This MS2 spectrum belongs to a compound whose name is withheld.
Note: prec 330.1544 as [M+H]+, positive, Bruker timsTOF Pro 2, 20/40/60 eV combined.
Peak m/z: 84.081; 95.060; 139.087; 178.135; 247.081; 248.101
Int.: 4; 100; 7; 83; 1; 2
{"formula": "C14H18F3N5O", "smiles": "C(c1ccnn1C)N1CCCCC1c1nnc(CC(F)(F)F)o1"}
